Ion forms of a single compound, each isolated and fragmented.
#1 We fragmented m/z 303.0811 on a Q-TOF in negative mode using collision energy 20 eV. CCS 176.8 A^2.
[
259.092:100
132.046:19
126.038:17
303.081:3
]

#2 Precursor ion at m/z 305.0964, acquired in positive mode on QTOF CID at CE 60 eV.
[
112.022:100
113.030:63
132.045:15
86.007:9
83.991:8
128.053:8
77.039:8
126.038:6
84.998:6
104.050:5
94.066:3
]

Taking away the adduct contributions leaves 304.0884 from 303.0811 as [M-H]-, 304.0891 from 305.0964 as [M+H]+.
formula	C15H16N2O3S
fragments	from the [M-H]- precursor, 259.092 C14H15N2OS-, 132.046 C8H6NO-, 126.038 C6H8NS-
smiles	CC(C)c1ncc(C(=O)Nc2cccc(CC(=O)O)c2)s1
